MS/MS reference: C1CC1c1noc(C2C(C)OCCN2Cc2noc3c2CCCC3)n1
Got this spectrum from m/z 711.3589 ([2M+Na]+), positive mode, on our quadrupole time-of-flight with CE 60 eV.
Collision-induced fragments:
strong (>30%): 222.124 [C11H16N3O2+]
medium (5-30%): 95.061 [C5H7N2+] 112.077 [C6H10NO+] 155.082 [C7H11N2O2+] 367.175 [C18H24N4NaO3+]
weak (<5%): 194.129 [C10H16N3O+] 235.143 [C13H19N2O2+]
